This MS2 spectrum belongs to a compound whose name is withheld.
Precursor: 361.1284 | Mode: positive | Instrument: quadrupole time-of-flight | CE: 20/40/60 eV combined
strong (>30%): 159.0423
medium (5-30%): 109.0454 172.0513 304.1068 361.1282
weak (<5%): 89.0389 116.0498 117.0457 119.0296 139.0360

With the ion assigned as [M+H]+, the free molecule has mass 361.1284 - 1.0073 = 360.1211.
100 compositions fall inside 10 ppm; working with C18H15F3N4O (+3.7 ppm; RDBE 12).
So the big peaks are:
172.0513 C9H6N3O+, loss of C9H10F3N
159.0423 C8H6F3+, loss of C10H10N4O
109.0454 C7H6F+, loss of C11H10F2N4O
Cleaved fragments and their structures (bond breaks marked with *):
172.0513 *C(=O)c1cnn(-c2ccccc2)n1
159.0423 *Cc1ccc(C(F)(F)F)cc1
In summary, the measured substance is CN(Cc1ccc(C(F)(F)F)cc1)C(=O)c1cnn(-c2ccccc2)n1, of composition C18H15F3N4O.
